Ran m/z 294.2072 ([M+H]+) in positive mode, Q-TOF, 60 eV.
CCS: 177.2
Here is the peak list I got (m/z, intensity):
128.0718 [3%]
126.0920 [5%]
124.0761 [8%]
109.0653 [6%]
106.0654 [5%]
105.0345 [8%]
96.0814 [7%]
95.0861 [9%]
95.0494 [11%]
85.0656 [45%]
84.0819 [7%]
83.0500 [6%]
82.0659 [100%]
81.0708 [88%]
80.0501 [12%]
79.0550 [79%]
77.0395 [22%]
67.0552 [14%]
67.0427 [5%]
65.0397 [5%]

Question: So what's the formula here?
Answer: C17H27NO3
Question: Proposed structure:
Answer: CCOC(=O)CC1CCN(C(=O)CC2=CCCCC2)CC1
